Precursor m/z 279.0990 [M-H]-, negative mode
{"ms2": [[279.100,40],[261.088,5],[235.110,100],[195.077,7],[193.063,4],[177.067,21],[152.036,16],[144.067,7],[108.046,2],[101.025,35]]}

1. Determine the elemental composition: C13H16N2O5
2. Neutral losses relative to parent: CO2 (carbon dioxide) to 235.110
3. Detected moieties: carboxylic acid, amide, pyridine, morpholine
4. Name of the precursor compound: 2-[4-(6-methyl-2-oxo-1,2-dihydropyridine-3-carbonyl)morpholin-3-yl]acetic acid
5. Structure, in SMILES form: Cc1ccc(C(=O)N2CCOCC2CC(=O)O)c(=O)[nH]1
6. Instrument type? Bruker timsTOF Pro 2
7. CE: 20 eV
8. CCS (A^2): 160.5
